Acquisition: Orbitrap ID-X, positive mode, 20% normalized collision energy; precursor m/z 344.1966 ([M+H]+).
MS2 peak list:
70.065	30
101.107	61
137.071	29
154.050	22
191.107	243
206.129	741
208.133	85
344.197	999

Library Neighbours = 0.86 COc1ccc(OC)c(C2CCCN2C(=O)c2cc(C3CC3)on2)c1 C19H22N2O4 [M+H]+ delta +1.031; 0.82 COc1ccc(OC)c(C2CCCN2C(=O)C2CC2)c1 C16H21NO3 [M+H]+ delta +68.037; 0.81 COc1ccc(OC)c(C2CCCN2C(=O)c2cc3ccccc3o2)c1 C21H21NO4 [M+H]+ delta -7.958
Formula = C19H25N3O3
Fragments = 208.133 C12H18NO2+, 206.129 C11H16N3O+, 191.107 C12H15O2+
Smiles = COc1ccc(C2CCCN2Cc2n[nH]c3c2COCC3)c(OC)c1
